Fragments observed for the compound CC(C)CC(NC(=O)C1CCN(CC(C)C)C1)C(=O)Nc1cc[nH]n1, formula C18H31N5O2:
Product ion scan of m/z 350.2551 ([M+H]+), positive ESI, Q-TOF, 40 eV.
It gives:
70.0652	67
84.0557	36
84.0806	27
86.0968	58
98.0602	78
126.1281	67
154.1234	999
183.1498	40
239.2123	245
Collision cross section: 193.8
